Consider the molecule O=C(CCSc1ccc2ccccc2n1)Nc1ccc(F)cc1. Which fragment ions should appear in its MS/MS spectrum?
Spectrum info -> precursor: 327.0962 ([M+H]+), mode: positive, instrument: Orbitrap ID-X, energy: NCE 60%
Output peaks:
strong (>30%): 162.0369 146.0597
medium (5-30%): 110.0397 55.0176 166.0661 112.0554 128.0492 124.0553 138.0347 148.0555
weak (<5%): 138.0710
